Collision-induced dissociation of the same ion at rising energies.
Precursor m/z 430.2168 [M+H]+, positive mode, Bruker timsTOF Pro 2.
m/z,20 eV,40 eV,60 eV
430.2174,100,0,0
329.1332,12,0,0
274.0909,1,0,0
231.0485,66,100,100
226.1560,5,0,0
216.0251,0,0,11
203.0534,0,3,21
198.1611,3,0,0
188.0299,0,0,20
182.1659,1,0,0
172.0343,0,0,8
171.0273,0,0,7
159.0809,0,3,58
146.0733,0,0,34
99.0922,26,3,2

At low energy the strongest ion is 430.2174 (C23H32N3O3S+), but at high energy 231.0485 (C13H11O2S+) outgrows it.
Q: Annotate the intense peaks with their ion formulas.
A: 329.1332 C18H21N2O2S+; 231.0485 C13H11O2S+; 203.0534 C12H11OS+; 99.0922 C5H11N2+
Q: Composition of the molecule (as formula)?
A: C23H31N3O3S
Q: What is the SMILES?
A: CCC(C)NC(=O)CN1CCN(C(=O)c2cc(-c3ccc(OC)cc3)c(C)s2)CC1
Q: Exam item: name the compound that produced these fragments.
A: N-(butan-2-yl)-2-{4-[4-(4-methoxyphenyl)-5-methylthiophene-2-carbonyl]piperazin-1-yl}acetamide
